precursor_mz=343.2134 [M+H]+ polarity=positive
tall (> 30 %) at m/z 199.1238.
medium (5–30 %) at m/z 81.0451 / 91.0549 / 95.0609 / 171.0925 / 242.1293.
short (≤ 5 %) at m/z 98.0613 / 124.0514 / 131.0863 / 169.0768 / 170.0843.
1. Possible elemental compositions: C19H26N4O2 (+1.6 ppm), C19H34OS2 (+3.0 ppm), C17H25F3N4 (+8.7 ppm); 33 CHNOPSFCl formulas within 10 ppm
2. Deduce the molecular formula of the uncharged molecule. C19H26N4O2
3. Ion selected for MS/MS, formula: C19H27N4O2+
4. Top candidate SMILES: O=C(NCc1nccn1CCCc1ccccc1)NCC1CCCO1
5. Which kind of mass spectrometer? Bruker timsTOF Pro 2
6. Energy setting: 40 eV
7. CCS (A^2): 182.9
